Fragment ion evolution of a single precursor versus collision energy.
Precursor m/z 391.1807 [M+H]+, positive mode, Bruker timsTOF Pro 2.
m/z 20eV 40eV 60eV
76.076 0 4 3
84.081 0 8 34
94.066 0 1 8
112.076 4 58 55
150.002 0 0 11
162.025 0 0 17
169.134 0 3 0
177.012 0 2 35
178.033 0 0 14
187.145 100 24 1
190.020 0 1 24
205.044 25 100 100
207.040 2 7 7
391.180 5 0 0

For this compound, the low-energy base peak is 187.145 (C9H19N2O2+) and the high-energy base peak is 205.044 (C10H9N2OS+).
formula: C19H26N4O3S
smiles: CCc1ccc2nc(NC(=O)N3CCC(C(=O)NCCCO)CC3)sc2c1
name: N1-(6-ethyl-1,3-benzothiazol-2-yl)-N4-(3-hydroxypropyl)piperidine-1,4-dicarboxamide
